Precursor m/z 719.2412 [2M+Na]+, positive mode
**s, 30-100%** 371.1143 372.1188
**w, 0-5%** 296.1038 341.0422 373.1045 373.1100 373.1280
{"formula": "C16H20N4O3S", "precursor_ion": "C32H40N8NaO6S2+", "smiles": "COc1ccc(CNC(=O)CSc2nc(C)cc(N)n2)cc1OC", "instrument": "Bruker timsTOF Pro 2", "collision_energy": "40 eV", "ccs": "253.6"}
